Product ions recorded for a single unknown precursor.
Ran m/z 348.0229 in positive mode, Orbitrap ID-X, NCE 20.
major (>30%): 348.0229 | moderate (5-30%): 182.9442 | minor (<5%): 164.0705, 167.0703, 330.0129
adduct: [M+H]+
formula: C16H14BrNO3
smiles: Cc1cc(NC(=O)c2ccc(Br)cc2)cc2c1OCCO2
